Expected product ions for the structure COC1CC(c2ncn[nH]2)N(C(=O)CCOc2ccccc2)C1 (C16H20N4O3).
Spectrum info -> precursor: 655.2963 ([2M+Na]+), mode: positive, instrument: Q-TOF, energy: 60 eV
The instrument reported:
strong (>30%): 339.144 [C16H20N4NaO3+]
medium (5-30%): 189.028
CCS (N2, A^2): 246.5
